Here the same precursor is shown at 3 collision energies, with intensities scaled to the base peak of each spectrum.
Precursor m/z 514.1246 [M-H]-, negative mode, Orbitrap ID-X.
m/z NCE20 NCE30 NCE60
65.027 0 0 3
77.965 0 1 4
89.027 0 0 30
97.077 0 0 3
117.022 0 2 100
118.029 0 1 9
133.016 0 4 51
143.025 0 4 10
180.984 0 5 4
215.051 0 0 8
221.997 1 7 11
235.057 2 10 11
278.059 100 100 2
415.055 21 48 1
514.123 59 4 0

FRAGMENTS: 117.022 C7H3NO-; 89.027 C6H3N-
FORMULA: C25H23F2N3O5S
SMILES: CC(C)(C)NC(=O)NS(=O)(=O)c1cc(C#N)ccc1Oc1cccc(-c2ccc(OC(F)F)cc2)c1
